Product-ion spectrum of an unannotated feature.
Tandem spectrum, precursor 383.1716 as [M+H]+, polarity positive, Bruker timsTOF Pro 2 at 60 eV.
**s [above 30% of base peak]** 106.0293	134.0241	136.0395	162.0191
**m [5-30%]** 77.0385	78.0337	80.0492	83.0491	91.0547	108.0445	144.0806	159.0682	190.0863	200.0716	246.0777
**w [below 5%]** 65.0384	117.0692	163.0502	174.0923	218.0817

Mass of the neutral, [M+H]+ basis: 383.1716 - 1.0073 = 382.1643 Da
There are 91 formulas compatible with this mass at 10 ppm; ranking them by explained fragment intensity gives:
C20H22N4O4 +0.6 ppm, 100%
C13H22N10O2S -1.2 ppm, 100%
C17H23FN4O5 -2.4 ppm, 100%
Result: C20H22N4O4 (+0.6 ppm, RDBE 12). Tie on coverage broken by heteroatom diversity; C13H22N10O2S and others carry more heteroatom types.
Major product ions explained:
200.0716 C12H10NO2+, loss of C8H13N3O2
162.0191 C8H4NO3+, loss of C12H19N3O
136.0395 C7H6NO2+, loss of C13H17N3O2
134.0241 C7H4NO2+, loss of C13H19N3O2
106.0293 C6H4NO+, loss of C14H19N3O3
91.0547 C7H7+, loss of C13H16N4O4
83.0491 C5H7O+, loss of C15H16N4O3
78.0337 C5H4N+, loss of C15H19N3O4
77.0385 C6H5+, loss of C14H18N4O4; phenyl
Which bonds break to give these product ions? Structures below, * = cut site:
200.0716 *c1ccc(N2C(=O)CC(C)(C)C2=O)cc1*
136.0395 *NC(=O)c1ccc(*)cc1O
134.0241 *NC(=O)c1ccc(*)cc1O
Best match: O=C1CC(C)(C)C(=O)N1c1ccc(C(=O)NCCC2(CCC#C)N=N2)c(O)c1 [C20H22N4O4]
